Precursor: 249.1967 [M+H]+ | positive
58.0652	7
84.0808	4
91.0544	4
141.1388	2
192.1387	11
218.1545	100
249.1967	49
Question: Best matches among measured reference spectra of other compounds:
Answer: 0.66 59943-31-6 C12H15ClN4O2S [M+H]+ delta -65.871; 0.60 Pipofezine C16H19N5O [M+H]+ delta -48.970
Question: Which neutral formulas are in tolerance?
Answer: C15H24N2O (+2.3 ppm), C12H25FN2O2 (-2.3 ppm), C13H29O2P (-4.4 ppm)
Question: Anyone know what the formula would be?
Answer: C15H24N2O
Question: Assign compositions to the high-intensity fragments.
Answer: 218.1545 C14H20NO+, 192.1387 C12H18NO+, 91.0544 C7H7+, 84.0808 C5H10N+, 58.0652 C3H8N+
Question: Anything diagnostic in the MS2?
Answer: 91.0544 = benzyl/tropylium, 84.0808 = tetrahydropyridinium (piperidine type)
Question: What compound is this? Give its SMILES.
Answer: CNCCN1CCC(OCc2ccccc2)CC1
Question: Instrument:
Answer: Orbitrap ID-X
Question: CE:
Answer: 20% (normalized)
